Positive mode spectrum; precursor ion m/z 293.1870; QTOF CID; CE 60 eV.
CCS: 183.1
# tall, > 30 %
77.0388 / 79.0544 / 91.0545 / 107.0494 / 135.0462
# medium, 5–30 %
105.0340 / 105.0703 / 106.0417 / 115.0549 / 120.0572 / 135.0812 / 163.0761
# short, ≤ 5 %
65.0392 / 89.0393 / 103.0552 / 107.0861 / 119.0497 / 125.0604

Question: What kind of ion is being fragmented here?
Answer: [M+H]+
Question: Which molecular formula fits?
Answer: C16H24N2O3
Question: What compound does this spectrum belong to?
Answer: 3-ethoxy-4-methyl-N-[(4-methylmorpholin-2-yl)methyl]benzamide
Question: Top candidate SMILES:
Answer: CCOc1cc(C(=O)NCC2CN(C)CCO2)ccc1C
